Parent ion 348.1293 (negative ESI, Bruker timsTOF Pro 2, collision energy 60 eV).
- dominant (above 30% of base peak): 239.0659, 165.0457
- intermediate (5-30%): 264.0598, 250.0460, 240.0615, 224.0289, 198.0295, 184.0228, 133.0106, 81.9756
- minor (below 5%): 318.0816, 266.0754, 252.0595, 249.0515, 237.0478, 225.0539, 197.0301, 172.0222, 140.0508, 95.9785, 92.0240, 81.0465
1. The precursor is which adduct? [M-H]-
2. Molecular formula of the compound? C19H19N5S
3. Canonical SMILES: Cc1nc(NC(C)c2ccnn2C)c2cc(-c3ccccc3)sc2n1
